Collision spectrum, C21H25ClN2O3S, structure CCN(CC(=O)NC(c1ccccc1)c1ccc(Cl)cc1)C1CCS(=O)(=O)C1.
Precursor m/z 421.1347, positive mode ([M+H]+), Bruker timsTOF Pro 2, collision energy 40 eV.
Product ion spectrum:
BIG PEAKS (> 30 %): 166.0783 [C13H10+] / 201.0471 [C13H10Cl+] | MID-SIZE PEAKS (5–30 %): 165.0705 [C13H9+] / 176.0749 [C7H14NO2S+]
